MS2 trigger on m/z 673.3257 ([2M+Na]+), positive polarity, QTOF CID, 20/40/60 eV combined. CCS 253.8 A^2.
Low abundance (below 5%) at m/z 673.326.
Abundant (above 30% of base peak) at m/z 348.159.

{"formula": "C20H23NO3", "precursor_ion": "C40H46N2NaO6+"}
